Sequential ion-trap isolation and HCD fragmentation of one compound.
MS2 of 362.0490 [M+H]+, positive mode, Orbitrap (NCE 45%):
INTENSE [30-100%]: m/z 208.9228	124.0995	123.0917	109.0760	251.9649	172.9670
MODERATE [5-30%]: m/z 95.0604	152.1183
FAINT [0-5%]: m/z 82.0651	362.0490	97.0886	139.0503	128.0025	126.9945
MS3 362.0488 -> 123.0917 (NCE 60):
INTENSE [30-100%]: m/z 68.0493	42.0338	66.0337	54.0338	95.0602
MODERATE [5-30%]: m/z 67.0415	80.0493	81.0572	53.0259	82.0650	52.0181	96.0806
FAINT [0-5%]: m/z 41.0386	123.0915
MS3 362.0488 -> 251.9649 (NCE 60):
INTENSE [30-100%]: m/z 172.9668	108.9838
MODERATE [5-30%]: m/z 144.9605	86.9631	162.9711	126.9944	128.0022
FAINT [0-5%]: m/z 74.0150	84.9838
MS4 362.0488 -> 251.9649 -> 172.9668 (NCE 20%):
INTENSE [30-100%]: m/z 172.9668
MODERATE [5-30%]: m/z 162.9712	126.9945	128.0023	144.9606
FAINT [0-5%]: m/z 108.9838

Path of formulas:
C14H18Cl2N3O2S+ -(C7H7Cl2NO2S)-> C7H11N2+
C14H18Cl2N3O2S+ -(C6H10N2)-> C8H8Cl2NO2S+
formula	C14H17Cl2N3O2S
smiles	CCn1ncc(CN(C)S(=O)(=O)c2cc(Cl)ccc2Cl)c1C
